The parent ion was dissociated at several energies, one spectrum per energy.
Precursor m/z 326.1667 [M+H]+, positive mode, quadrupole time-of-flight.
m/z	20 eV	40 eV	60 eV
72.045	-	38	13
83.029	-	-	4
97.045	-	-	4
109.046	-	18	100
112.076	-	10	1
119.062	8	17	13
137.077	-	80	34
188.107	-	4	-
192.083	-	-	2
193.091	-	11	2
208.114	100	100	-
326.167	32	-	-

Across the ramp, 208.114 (C12H15FNO+) is the base peak at the low end and 109.046 (C7H6F+) at the high end.
FORMULA: C19H20FN3O
SMILES: CC(C)(C(=O)NCCn1cnc2ccccc21)c1ccc(F)cc1
